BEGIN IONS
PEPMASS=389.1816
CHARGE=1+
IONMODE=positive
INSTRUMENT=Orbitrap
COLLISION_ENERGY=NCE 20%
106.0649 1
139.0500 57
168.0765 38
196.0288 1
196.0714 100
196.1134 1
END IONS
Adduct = [M+H]+
Neutral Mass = 388.1747
Candidate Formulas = C11H28N6O7S (+0.8 ppm), C19H24N4O5 (-0.9 ppm), C18H28O9 (+2.6 ppm), C20H20N8O (-4.3 ppm); 47 CHNOPSFCl formulas within 5 ppm
Formula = C19H24N4O5
Smiles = CCCCOC(=O)c1ccc(NC(=O)CNC(=O)c2cn(C)nc2OC)cc1
